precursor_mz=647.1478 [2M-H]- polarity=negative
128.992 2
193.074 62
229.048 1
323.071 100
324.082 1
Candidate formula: C14H14ClFN4O2
The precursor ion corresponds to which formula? C28H27Cl2F2N8O4-
Compound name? 2-chloro-6-fluoro-N-{[(2R,5S)-5-(1H-1,2,4-triazol-5-yl)oxolan-2-yl]methyl}benzamide
SMILES: O=C(NCC1CCC(c2ncn[nH]2)O1)c1c(F)cccc1Cl
Which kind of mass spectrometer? Bruker timsTOF Pro 2
CE: 40 eV
CCS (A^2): 233.6
